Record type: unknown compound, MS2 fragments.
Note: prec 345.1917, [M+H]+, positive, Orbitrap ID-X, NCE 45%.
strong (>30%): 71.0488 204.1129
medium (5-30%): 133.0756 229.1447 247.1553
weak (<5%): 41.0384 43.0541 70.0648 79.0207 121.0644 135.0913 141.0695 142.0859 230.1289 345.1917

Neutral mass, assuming [M+H]+: 345.1917 - 1.0073 = 344.1844 Da.
5 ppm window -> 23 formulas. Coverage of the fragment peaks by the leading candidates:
C18H24N4O3 -1.2 ppm, 99%
C9H26FN8O3P -1.5 ppm, 93%
C12H25N8O2P +1.8 ppm, 97%
C10H26ClFN8O2 -2.0 ppm, 85%
C11H21FN10O2 +3.3 ppm, 92%
Parsimony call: C18H24N4O3 (-1.2 ppm, RDBE 9) beats C12H25N8O2P, which covers the fragments equally but needs more heteroatom kinds.
Breaking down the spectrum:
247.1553 C13H19N4O+, loss of C5H6O2
229.1447 C13H17N4+, loss of C5H8O3
204.1129 C11H14N3O+, loss of C7H11NO2
133.0756 C8H9N2+, loss of C10H16N2O3
71.0488 C4H7O+, loss of C14H18N4O2
Annotated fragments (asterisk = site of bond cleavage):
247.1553 *N1CCN(C(=O)c2cc(C)nc(C3CC3)n2)CC1
133.0756 *c1cc(C)nc(C2CC2)n1
71.0488 *C1CCCO1
Hence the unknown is Cc1cc(C(=O)N2CCN(C(=O)C3CCCO3)CC2)nc(C2CC2)n1, corresponding to C18H24N4O3.
